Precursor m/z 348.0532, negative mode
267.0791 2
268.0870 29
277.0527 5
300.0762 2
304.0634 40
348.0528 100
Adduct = [M-H]-
Candidate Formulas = C8H18F2N5O2PS2 (-0.8 ppm), C14H17F2NO3S2 (-3.8 ppm), C19H12ClN3O2 (-3.8 ppm); 52 CHNOPSFCl formulas within 5 ppm
Formula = C19H12ClN3O2
Fragments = 304.0634 C18H11ClN3-; 268.0870 C18H10N3-
Neutral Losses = CO2 (carbon dioxide) to 304.0634
Class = Diazanaphthalenes / Naphthyridines
Smiles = O=C(O)c1ccc2c(c1)nc(Nc1cccc(Cl)c1)c1ccncc12
Name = Silmitasertib
Instrument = Orbitrap ID-X, MSn scans merged into one pseudo-MS2
Collision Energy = merged NCE 20/40/45/60
